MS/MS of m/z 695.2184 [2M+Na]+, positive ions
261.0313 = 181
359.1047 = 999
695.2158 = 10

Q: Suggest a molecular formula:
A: C16H20N2O4S
Q: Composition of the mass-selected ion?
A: C32H40N4NaO8S2+
Q: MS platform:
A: Bruker timsTOF Pro 2
Q: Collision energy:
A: stepped 20/40/60 eV
Q: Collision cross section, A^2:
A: 257.3
